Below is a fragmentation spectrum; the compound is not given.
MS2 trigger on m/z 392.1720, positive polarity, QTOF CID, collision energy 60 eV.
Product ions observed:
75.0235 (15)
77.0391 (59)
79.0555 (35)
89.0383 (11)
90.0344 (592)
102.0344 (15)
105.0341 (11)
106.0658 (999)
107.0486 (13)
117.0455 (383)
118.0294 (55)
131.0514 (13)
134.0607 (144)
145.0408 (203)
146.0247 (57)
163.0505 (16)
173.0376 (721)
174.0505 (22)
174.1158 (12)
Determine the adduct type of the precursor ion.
[M+H]+
What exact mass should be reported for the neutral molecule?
391.1644
Deduce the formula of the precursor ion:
C21H22N5O3+
Which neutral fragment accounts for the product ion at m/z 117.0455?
C14H17N3O3
Which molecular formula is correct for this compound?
C21H21N5O3
Substructures:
amide; tertiary amine; benzene ring; piperazine
Any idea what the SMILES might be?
c1(C(N)=O)ccc(CN2CCN(C(=O)c3ccc(-c4ncon4)cc3)CC2)cc1
